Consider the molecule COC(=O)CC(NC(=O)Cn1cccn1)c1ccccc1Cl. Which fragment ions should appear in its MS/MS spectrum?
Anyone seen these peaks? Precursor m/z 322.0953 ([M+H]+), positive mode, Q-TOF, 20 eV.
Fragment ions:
m/z (Th)	81.045	126.067	155.026	165.011	197.037	222.032	248.059	290.070	322.096
Rel. Int.	5	36	100	34	3	2	79	11	18
